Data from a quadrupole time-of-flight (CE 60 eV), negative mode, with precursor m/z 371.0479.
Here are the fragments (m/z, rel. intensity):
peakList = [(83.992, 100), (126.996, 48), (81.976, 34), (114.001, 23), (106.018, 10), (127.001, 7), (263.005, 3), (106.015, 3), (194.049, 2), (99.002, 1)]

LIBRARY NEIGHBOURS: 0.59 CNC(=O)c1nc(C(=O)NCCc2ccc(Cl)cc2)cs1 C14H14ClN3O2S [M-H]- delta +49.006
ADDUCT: [M+HCOO]-
CANDIDATE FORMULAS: C10H18Cl2F2O5 (-0.7 ppm), C14H15ClN2O3S (+1.6 ppm), C8H10F3N6O3P (-2.2 ppm); 103 CHNOPSFCl formulas within 10 ppm
FORMULA: C14H15ClN2O3S
PRECURSOR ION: C15H16ClN2O5S-
FRAGMENTS: 114.001 C4H4NOS-, 83.992 C3H2NS-, 81.976 C3NS-
NAME: N-[2-(4-chlorophenyl)-3-hydroxypropyl]-2-(hydroxymethyl)-1,3-thiazole-4-carboxamide
SMILES: O=C(NCC(CO)c1ccc(Cl)cc1)c1csc(CO)n1
